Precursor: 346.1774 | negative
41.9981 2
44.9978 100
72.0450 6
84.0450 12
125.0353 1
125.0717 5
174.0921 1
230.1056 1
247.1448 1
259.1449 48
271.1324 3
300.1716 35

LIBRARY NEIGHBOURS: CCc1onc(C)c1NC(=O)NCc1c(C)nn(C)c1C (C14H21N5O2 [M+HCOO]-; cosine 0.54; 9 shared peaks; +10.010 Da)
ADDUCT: [M+HCOO]-
CANDIDATE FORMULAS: C8H25FN7O2P (+0.2 ppm), C9H25ClFN7O (-0.4 ppm), C17H23N3O2 (+0.6 ppm); 10 CHNOPSFCl formulas within 5 ppm
FORMULA: C17H23N3O2
SMILES: CCc1onc(C)c1NC(=O)NC(C)c1cc(C)cc(C)c1
INSTRUMENT: Orbitrap ID-X
COLLISION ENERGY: 20% (normalized)
